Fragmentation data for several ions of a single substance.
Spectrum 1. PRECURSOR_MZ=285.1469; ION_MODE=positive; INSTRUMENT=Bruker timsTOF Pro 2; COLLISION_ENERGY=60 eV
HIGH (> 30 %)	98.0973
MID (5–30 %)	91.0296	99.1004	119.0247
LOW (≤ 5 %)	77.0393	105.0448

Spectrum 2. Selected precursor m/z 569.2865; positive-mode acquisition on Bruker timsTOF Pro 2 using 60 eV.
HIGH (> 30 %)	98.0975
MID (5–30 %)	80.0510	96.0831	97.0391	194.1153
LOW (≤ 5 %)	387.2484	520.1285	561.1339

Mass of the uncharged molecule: 284.1396 from 285.1469 as [M+H]+; 284.1396 from 569.2865 as [2M+H]+.
Q: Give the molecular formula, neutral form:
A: C14H16N6O
Q: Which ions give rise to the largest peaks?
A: from the [2M+H]+ precursor, 98.0975 C6H12N+; 80.0510 C5H6N+
Q: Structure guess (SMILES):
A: C1CN(C(=O)c2cc(C#N)c[nH]2)CCC1Cn1ccnn1
